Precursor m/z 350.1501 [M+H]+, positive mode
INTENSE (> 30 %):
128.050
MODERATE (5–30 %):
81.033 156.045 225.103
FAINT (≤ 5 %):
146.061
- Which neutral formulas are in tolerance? C20H19N3O3 (+0.5 ppm), C12H23N5O5S (+2.4 ppm), C12H26ClF2N3O2S (+7.4 ppm); 65 CHNOPSFCl formulas within 10 ppm
- Candidate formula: C20H19N3O3
- Determine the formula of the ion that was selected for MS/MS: C20H20N3O3+
- Note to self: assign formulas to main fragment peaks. 225.103 C14H13N2O+; 156.045 C10H6NO+; 128.050 C9H6N+; 81.033 C5H5O+
- Any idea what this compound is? N-[(furan-2-yl)methyl]-1-(quinoline-2-carbonyl)pyrrolidine-2-carboxamide
- SMILES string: O=C(NCc1ccco1)C1CCCN1C(=O)c1ccc2ccccc2n1
- Which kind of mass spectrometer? Bruker timsTOF Pro 2
- Collision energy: 40 eV
- CCS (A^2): 182.5
